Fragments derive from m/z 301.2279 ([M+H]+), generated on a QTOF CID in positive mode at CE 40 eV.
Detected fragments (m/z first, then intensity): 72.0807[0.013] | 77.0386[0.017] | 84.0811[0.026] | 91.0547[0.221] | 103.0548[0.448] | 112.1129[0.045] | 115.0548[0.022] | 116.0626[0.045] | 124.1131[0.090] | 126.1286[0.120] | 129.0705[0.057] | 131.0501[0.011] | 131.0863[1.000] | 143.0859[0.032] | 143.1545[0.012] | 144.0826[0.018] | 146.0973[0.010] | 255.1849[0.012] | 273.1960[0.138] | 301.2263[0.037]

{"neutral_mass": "300.2202", "candidate_formulas": "C19H28N2O (+1.5 ppm), C18H33ClO (-4.6 ppm), C16H32N2OS (-9.7 ppm); 8 CHNOPSFCl formulas within 10 ppm", "formula": "C19H28N2O", "groups": "amide, tertiary amine, benzene ring, pyrrolidine", "smiles": "CCCN1CCC(CNC(=O)C2(c3ccccc3)CCC2)C1"}
